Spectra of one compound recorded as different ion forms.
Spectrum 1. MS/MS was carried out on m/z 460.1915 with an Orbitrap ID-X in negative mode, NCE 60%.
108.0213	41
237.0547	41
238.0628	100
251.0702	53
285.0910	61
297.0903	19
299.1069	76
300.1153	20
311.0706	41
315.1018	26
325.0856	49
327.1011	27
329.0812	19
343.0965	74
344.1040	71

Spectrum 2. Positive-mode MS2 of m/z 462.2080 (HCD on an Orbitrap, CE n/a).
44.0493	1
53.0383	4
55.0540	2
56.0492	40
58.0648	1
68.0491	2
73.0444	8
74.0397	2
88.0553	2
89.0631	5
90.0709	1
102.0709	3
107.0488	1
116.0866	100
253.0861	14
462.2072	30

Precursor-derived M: 461.1988 from 460.1915 as [M-H]-, 461.2007 from 462.2080 as [M+H]+.
{"formula": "C28H28FNO4", "fragments": "from the [M+H]+ precursor, 253.0861 C16H13O3+, 116.0866 C6H11FN+, 89.0631 C4H8FN+, 73.0444 C4H6F+, 56.0492 C3H6N+", "smiles": "CC1=C(c2cccc(O)c2)C(c2ccc(OCCN3CC(CF)C3)cc2)Oc2ccc(O)cc21"}
